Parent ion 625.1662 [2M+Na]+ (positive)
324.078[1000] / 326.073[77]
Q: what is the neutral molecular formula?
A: C15H15N3O2S
Q: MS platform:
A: Bruker timsTOF Pro 2
Q: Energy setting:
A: 20 eV
Q: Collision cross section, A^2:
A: 231.8
